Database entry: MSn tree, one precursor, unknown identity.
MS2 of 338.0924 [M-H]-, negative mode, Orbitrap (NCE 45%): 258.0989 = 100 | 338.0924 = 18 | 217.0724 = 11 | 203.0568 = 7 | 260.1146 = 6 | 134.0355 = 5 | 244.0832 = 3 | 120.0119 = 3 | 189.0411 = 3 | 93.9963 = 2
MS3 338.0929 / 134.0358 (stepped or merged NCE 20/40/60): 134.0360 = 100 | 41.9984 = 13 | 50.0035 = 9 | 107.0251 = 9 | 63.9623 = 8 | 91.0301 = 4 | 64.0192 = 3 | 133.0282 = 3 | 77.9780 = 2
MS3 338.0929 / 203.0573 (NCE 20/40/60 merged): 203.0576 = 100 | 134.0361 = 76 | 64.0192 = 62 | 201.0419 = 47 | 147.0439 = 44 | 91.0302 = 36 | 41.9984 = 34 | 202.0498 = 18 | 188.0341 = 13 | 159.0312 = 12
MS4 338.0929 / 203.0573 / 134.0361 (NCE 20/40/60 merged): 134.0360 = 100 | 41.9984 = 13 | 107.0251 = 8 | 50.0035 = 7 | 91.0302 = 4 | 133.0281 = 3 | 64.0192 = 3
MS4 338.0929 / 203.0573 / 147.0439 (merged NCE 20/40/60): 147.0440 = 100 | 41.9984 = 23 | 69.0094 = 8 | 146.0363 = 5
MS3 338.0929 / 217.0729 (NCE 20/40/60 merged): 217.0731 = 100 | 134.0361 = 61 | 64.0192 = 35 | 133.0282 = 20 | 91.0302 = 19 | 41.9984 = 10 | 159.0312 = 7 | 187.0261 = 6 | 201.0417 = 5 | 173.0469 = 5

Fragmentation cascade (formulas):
C13H16N5O4S-, minus C7H12N2O3S gives C6H4N3O-
C13H16N5O4S-, minus C4H9NO2S gives C9H7N4O2-, minus C3H3NO gives C6H4N3O-
C13H16N5O4S-, minus C3H7NO2S gives C10H9N4O2-
Elemental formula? C13H17N5O4S
Output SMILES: N1(S(C)(=O)=O)CCN(C(=O)c2cnc3[nH]c(=O)[nH]c3c2)CC1C
